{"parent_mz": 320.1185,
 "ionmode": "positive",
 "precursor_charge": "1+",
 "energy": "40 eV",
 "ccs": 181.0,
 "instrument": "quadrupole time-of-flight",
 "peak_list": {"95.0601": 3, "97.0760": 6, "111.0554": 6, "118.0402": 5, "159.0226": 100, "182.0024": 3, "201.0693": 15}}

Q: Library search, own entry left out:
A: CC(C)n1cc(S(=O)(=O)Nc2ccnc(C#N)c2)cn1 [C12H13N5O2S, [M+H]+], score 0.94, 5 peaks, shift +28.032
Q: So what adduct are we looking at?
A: [M+H]+
Q: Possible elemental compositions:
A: C9H20F3N5S2 (0.0 ppm), C14H17N5O2S (+2.9 ppm), C8H20Cl2FN7O (+6.8 ppm); 55 CHNOPSFCl formulas within 10 ppm
Q: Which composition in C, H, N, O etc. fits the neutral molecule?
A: C14H17N5O2S
Q: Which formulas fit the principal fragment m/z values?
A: 201.0693 C8H13N2O2S+, 118.0402 C6H4N3+, 97.0760 C5H9N2+
Q: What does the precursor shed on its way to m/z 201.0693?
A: C6H5N3
Q: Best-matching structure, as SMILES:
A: O=S(=O)(Nc1ccnc(C#N)c1)c1c(C)nn(C(C)C)c1C
Q: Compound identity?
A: N-(2-cyanopyridin-4-yl)-3,5-dimethyl-1-(propan-2-yl)-1H-pyrazole-4-sulfonamide
